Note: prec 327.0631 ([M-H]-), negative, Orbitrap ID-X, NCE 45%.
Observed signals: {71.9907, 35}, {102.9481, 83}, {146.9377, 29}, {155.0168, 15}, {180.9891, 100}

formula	C17H16N2OS2
smiles	Cc1ccc(CC(=O)Nc2nc(-c3cccs3)cs2)c(C)c1
